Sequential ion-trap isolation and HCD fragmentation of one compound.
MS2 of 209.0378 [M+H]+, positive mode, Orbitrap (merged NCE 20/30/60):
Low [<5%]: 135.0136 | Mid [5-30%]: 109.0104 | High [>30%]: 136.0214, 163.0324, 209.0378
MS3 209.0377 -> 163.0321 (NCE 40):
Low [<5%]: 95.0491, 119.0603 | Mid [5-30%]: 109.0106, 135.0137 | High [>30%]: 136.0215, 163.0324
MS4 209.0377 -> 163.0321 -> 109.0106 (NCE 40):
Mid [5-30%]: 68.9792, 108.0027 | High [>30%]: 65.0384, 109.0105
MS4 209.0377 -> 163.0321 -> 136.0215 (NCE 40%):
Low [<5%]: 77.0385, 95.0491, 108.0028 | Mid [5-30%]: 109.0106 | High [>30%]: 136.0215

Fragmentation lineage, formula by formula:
C9H9N2O2S+ -(CH2O2)-> C8H7N2S+ -(C2H2N2)-> C6H5S+
C9H9N2O2S+ -(CH2O2)-> C8H7N2S+ -(CHN)-> C7H6NS+
1. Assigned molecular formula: C9H8N2O2S
2. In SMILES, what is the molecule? O=C(O)CNc1nc2ccccc2s1
